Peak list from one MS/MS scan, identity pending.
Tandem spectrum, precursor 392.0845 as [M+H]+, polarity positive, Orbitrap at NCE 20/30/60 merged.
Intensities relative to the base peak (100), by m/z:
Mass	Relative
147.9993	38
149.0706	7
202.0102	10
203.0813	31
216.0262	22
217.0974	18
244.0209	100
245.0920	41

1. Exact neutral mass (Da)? 391.0773
2. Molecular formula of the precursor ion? C16H18N5O3S2+
3. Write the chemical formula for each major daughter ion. 245.0920 C13H13N2O3+; 203.0813 C11H11N2O2+; 147.9993 C3H6N3S2+
4. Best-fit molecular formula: C16H17N5O3S2
5. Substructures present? amide; methoxy; thioether; benzene ring
6. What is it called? 4-[3-(2-methoxyphenyl)-1,2,4-oxadiazol-5-yl]-N-[5-(methylsulfanyl)-1,3,4-thiadiazol-2-yl]butanamide
7. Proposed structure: COc1ccccc1-c1noc(CCCC(=O)Nc2nnc(SC)s2)n1
